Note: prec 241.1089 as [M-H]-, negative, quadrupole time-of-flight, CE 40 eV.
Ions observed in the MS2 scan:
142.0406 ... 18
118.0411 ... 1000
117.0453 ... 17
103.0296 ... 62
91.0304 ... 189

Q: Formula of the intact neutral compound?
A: C13H14N4O
Q: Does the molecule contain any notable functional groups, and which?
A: lactam; aniline nitrogen; nitrile; pyridine
Q: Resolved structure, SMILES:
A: O=C1CC(Nc2ccc(C#N)nc2)CN1C1CC1
Q: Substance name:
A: 5-[(1-cyclopropyl-5-oxopyrrolidin-3-yl)amino]pyridine-2-carbonitrile
